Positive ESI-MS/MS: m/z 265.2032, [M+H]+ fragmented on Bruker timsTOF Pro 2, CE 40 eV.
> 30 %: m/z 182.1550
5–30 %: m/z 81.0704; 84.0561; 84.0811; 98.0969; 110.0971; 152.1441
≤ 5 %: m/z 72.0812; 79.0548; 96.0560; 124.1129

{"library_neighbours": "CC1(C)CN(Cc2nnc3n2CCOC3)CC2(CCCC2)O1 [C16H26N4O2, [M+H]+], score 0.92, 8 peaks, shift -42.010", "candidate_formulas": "C11H25FN4O2 (-0.9 ppm), C12H29N2O2P (-2.8 ppm), C14H24N4O (+3.5 ppm), C13H29ClN2O (-3.5 ppm), C11H28N4OS (-9.3 ppm); 7 CHNOPSFCl formulas within 10 ppm", "formula": "C14H24N4O", "fragments": "182.1550 C11H20NO+, 152.1441 C10H18N+, 110.0971 C7H12N+, 98.0969 C6H12N+, 84.0811 C5H10N+, 84.0561 C3H6N3+, 81.0704 C6H9+, 72.0812 C4H10N+", "groups": "tertiary amine; morpholine", "smiles": "Cn1ncnc1CN1CC(C)(C)OC2(CCCC2)C1"}
